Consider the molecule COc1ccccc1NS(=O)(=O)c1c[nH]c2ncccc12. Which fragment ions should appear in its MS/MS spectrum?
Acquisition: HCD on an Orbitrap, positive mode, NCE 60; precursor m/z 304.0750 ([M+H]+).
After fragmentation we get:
```
67.0413  11
80.0491  9 <C5H6N+>
91.0413  3 <C6H5N+>
94.0522  14
108.0440  65 <C6H6NO+>
117.0444  3 <C7H5N2+>
118.0522  100 <C7H6N2+>
123.0675  25 <C7H9NO+>
133.0393  16
```
